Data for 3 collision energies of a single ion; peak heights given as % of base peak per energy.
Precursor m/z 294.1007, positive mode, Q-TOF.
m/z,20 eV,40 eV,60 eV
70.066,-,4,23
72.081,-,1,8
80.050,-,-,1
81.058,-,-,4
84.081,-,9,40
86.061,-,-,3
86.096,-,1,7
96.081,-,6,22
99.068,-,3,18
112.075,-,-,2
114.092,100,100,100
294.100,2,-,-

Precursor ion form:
[M+H]+
Interpreted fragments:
114.092 C6H12NO+, 99.068 C5H9NO+, 96.081 C6H10N+, 84.081 C5H10N+, 70.066 C4H8N+
Empirical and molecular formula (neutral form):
C14H16ClN3O2
Which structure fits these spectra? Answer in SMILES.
CC1CN(Cc2nnc(-c3ccc(Cl)cc3)o2)CCO1
